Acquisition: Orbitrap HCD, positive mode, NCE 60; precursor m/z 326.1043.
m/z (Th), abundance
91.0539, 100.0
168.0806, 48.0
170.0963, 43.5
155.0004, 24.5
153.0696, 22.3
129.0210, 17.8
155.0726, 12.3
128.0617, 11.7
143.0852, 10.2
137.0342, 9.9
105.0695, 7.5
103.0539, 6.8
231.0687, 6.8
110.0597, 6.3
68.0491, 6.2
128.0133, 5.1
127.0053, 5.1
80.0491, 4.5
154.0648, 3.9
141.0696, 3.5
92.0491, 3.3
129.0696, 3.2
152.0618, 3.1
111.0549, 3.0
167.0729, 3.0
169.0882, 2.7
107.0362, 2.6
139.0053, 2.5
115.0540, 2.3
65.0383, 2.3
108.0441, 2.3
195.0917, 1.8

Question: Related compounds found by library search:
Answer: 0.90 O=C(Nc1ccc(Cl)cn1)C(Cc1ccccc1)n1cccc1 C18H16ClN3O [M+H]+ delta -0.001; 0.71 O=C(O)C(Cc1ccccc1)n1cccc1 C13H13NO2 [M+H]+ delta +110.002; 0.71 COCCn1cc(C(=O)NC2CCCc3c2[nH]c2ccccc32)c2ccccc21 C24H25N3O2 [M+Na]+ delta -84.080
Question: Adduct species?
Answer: [M+H]+
Question: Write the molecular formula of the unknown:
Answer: C18H16ClN3O
Question: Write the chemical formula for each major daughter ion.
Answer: 170.0963 C12H12N+; 168.0806 C12H10N+; 155.0004 C6H4ClN2O+; 153.0696 C12H9+; 91.0539 C7H7+
Question: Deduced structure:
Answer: O=C(Nc1ccc(Cl)nc1)C(Cc1ccccc1)n1cccc1
